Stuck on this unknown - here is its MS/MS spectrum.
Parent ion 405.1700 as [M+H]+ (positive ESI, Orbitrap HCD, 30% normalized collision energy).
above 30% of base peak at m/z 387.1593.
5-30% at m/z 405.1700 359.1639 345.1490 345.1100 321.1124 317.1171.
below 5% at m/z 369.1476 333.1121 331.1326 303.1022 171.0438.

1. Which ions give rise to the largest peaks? 387.1593 C25H23O4+; 359.1639 C24H23O3+; 345.1490 C23H21O3+
2. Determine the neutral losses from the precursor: H2O (water) to 387.1593
3. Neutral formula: C25H24O5
4. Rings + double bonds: 14
5. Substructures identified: ketone; phenol; benzene ring
6. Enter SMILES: CCC(C)C(=O)c1c2c(c3oc(=O)cc(-c4ccccc4)c3c1O)C=CC(C)(C)O2
7. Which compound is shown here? MAB5
